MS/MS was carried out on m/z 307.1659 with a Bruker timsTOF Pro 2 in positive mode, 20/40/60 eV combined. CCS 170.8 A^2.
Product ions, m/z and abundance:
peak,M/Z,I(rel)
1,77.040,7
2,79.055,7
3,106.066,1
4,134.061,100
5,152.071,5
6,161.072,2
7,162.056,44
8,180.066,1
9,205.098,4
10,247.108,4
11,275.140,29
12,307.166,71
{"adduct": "[M+H]+", "neutral_losses": "CH4O (methanol) to 275.140", "formula": "C16H22N2O4", "smiles": "COCCC1COCCN1C(=O)c1cc2c(cn1)OCCC2"}
